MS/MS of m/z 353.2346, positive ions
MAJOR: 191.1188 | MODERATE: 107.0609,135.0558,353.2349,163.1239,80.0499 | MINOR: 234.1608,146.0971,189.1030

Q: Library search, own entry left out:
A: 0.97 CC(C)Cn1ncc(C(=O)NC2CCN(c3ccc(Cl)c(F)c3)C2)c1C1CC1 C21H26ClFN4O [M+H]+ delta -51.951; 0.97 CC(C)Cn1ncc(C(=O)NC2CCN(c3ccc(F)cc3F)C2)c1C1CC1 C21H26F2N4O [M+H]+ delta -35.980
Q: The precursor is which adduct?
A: [M+H]+
Q: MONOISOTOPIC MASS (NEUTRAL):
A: 352.2263
Q: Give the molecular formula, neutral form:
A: C21H28N4O
Q: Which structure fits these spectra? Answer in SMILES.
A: CC(C)Cn1ncc(C(=O)N2CCN(C)c3ccccc3C2)c1C1CC1
Q: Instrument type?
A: Bruker timsTOF Pro 2
Q: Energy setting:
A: stepped 20/40/60 eV
Q: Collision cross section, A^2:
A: 186.5
